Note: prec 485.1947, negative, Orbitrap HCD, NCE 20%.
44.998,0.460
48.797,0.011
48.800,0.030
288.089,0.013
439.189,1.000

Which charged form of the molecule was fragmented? [M+HCOO]-
Candidate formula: C25H24N6O2
Can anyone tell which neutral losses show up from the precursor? CH2O2 (formic acid from the adduct) to 439.189
What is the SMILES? CCOc1cccc(CNC(=O)CCc2nnc3c4cc(-c5ccccc5)nn4ccn23)c1
